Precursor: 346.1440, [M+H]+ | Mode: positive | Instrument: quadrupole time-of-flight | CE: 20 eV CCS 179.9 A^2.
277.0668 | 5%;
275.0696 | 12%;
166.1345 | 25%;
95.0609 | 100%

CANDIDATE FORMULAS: C17H20ClN5O (+3.1 ppm), C10H23N3O10 (-4.7 ppm), C15H24NO6P (+7.5 ppm), C19H23NO3S (-9.1 ppm); 65 CHNOPSFCl formulas within 10 ppm
FORMULA: C17H20ClN5O
PRECURSOR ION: C17H21ClN5O+
FRAGMENTS: 166.1345 C9H16N3+; 95.0609 C5H7N2+
SMILES: CCCN(Cc1nnc(-c2ccccc2Cl)o1)Cc1ccnn1C
